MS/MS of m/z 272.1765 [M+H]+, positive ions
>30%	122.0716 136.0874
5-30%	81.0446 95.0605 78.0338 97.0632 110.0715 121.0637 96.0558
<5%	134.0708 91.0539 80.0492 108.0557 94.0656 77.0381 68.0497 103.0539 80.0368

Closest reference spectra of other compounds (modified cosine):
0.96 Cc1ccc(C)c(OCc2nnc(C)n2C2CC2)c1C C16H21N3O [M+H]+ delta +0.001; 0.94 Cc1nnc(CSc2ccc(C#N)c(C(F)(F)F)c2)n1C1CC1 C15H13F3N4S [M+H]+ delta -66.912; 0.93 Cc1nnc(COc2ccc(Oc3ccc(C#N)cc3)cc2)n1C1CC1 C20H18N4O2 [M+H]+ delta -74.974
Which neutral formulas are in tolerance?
C13H22FN3O2 (-1.4 ppm), C16H21N3O (+2.8 ppm), C9H18FN9 (+8.5 ppm), C13H25N3OS (-9.6 ppm); 9 CHNOPSFCl formulas within 10 ppm
Molecular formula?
C16H21N3O
What's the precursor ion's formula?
C16H22N3O+
Product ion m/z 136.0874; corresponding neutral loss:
C9H12O
Proposed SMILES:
Cc1nnc(COc2cccc(C(C)C)c2)n1C1CC1
Which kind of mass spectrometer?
Bruker timsTOF Pro 2
CE:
60 eV
CCS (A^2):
170.3
